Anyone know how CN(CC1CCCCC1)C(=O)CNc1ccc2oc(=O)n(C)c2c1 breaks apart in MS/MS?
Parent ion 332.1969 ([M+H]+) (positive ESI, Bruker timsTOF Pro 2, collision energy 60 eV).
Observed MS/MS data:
149.047 [999](C8H7NO2+)  177.066 [888](C9H9N2O2+)  120.045 [457](C7H6NO+)  92.050 [251](C6H6N+)  148.040 [96](C8H6NO2+)
106.065 [54](C7H8N+)  105.058 [50](C7H7N+)  133.076 [47](C8H9N2+)  122.061 [38](C7H8NO+)  164.059 [34](C8H8N2O2+)
93.034 [33](C6H5O+)  104.050 [23](C7H6N+)
CCS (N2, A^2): 188.8
